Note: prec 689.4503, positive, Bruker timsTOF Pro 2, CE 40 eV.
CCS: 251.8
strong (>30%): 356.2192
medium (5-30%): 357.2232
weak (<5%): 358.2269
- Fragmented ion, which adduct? [2M+Na]+
- What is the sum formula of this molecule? C20H31NO3
